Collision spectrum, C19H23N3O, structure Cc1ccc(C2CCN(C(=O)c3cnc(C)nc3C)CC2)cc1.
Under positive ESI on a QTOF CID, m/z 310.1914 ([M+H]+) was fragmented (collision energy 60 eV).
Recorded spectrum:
large [over 30%]	94.0289; 80.0495; 107.0606; 135.0556; 66.0340
medium [5 to 30%]	137.0716; 105.0700; 84.0807
Collision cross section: 185.9
